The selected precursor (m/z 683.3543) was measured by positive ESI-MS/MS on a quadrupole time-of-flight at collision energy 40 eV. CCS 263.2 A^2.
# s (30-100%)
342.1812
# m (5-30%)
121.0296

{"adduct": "[2M+H]+", "formula": "C19H23N3O3", "precursor_ion": "C38H47N6O6+", "fragments": "342.1812 C19H24N3O3+; 121.0296 C7H5O2+", "groups": "amide; phenol; nitrile; benzene ring; piperazine", "smiles": "N#CC1(C(=O)N2CCN(C(=O)c3cccc(O)c3)CC2)CCCCC1"}
